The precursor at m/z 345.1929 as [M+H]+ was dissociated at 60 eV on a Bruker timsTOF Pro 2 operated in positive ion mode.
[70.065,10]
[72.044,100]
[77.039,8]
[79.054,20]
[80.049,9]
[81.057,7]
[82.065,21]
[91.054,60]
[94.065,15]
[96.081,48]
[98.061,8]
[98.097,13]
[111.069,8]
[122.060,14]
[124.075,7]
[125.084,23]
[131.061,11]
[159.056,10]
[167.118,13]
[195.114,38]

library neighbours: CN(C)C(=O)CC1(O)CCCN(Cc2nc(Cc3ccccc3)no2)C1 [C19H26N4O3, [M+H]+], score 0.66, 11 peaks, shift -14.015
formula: C18H24N4O3
smiles: Cc1ccc(-c2noc(N3CCCC(O)(CC(=O)N(C)C)C3)n2)cc1
